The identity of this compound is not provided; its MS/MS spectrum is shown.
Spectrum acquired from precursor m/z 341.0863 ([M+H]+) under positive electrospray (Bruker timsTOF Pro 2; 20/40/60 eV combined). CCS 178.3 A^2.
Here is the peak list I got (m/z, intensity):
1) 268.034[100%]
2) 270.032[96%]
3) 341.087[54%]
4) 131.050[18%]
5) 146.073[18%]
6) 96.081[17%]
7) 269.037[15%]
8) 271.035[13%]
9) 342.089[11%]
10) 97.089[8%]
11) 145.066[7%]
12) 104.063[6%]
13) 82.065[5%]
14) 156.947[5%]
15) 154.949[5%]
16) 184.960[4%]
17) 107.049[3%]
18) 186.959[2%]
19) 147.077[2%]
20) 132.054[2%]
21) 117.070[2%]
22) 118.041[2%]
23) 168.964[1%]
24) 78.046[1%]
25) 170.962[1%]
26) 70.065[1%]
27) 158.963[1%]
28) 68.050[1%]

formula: C15H21BrN2O2
smiles: CNC(=O)CCN1CCC(Oc2cccc(Br)c2)CC1
